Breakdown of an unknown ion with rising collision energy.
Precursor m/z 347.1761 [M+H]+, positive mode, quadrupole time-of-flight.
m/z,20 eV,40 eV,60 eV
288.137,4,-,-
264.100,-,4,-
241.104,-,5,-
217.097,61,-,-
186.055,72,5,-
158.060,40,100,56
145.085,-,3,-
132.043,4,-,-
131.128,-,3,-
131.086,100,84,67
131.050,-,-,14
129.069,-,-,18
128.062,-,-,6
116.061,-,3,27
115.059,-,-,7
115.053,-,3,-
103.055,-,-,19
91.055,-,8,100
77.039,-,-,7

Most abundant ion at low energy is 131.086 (C10H11+); at high energy it is 91.055 (C7H7+).
1. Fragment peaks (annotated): 217.097 C12H13N2O2+; 186.055 C11H8NO2+; 158.060 C10H8NO+; 131.086 C10H11+; 131.050 C9H7O+; 129.069 C10H9+; 103.055 C8H7+; 91.055 C7H7+
2. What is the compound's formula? C22H22N2O2
3. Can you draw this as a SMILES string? C=C1c2ccccc2C(=O)N1CC(=O)N(C)C1CCCc2ccccc21
4. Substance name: N-methyl-2-(1-methylidene-3-oxo-2,3-dihydro-1H-isoindol-2-yl)-N-(1,2,3,4-tetrahydronaphthalen-1-yl)acetamide
